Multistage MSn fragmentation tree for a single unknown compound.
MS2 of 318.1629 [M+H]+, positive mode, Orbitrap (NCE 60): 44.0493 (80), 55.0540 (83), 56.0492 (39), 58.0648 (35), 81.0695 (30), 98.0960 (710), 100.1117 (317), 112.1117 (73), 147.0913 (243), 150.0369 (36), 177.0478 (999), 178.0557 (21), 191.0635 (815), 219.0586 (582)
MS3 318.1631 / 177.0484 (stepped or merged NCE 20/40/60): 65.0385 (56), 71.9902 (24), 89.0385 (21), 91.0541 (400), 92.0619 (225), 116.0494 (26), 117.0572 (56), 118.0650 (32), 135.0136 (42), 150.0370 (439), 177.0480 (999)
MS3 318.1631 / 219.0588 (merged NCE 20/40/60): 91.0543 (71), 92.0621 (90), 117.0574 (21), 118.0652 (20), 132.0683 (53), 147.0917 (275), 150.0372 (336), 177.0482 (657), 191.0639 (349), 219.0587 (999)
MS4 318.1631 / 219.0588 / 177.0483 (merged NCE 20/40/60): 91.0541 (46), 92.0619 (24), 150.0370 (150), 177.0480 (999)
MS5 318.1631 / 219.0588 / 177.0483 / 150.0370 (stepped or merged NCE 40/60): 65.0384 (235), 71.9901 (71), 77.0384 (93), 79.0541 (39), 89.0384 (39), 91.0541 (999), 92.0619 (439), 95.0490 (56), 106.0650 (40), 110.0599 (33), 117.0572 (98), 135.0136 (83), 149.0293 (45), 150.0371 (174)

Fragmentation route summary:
C17H24N3OS+, minus C8H15NO gives C9H9N2S+
C17H24N3OS+, minus C6H13N gives C11H11N2OS+, minus C2H2O gives C9H9N2S+, minus CHN gives C8H8NS+
formula	C17H23N3OS
smiles	c12cc(C)c(C)cc1[nH]c(SCC(=O)N1CCCCCC1)n2
